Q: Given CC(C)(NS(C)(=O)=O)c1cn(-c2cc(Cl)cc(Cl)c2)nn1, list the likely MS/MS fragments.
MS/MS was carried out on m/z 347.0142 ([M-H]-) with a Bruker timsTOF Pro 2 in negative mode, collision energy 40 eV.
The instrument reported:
Tall	93.999,169.079,183.977,225.006
Medium	110.060
Short	104.068,221.957
